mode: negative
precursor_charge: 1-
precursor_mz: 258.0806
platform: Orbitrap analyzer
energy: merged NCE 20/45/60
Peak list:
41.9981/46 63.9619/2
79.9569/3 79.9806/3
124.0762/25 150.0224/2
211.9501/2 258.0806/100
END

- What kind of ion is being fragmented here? [M-H]-
- What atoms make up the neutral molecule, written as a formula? C11H17NO4S
- Molecular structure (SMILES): O=C(NS(=O)(=O)C1CCOC1)C1CC1C1CC1
